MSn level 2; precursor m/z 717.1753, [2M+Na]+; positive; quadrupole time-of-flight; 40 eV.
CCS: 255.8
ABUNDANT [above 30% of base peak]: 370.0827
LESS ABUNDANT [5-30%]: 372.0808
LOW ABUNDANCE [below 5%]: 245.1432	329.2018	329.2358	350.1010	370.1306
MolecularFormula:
C18H18ClNO4
